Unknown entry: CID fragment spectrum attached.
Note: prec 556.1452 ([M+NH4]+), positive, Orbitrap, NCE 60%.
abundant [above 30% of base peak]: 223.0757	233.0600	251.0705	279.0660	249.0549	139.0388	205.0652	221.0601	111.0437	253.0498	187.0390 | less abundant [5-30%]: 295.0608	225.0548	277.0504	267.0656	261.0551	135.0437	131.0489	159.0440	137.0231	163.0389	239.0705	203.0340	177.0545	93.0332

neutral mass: 538.1111
precursor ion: C27H26NO12+
fragments: 279.0660 C17H11O4+; 251.0705 C16H11O3+; 249.0549 C16H9O3+; 233.0600 C16H9O2+; 223.0757 C15H11O2+
formula: C27H22O12
rdbe: 17
class: 2-arylbenzofuran flavonoids
np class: Shikimates and Phenylpropanoids; Lignans; Neolignans
groups: carboxylic acid; ester; phenol; benzene ring
smiles: O(C(=O)C=Cc1ccc(O)c2c1C(C(=O)O)C(c1ccc(O)c(O)c1)O2)C(Cc1ccc(O)c(O)c1)C(=O)O
name: Lithospermic acid
